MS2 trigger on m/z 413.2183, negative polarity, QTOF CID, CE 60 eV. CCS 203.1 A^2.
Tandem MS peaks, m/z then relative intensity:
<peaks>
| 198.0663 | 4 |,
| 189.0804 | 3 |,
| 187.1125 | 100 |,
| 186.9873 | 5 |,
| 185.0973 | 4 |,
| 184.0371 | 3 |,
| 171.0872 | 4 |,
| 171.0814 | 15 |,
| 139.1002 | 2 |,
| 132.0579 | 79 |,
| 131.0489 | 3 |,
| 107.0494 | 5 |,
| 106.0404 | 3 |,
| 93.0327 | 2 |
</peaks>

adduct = [M+HCOO]-
neutral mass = 368.2212
precursor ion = C22H29N4O4-
fragments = 187.1125 C13H15O-; 185.0973 C13H13O-; 171.0814 C12H11O-; 107.0494 C7H7O-
formula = C21H28N4O2
rdbe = 10
groups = amide, benzene ring
smiles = N(Cc1nnc(C(C)C)n1C)C(=O)C1CC12CC(C)(C)Oc1ccccc12
